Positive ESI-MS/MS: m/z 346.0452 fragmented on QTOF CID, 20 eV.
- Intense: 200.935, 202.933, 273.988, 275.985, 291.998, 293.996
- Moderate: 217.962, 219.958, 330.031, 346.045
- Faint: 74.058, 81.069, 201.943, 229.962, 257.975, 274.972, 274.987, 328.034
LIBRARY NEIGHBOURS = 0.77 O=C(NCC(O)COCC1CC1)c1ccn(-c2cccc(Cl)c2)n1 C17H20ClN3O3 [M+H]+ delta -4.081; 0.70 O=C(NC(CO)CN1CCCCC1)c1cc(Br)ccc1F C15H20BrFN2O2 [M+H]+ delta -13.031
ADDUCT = [M+H]+
FORMULA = C14H17BrFNO3
NEUTRAL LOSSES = H2O (water) to 328.034
SMILES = O=C(NCC(O)COCC1CC1)c1c(F)cccc1Br
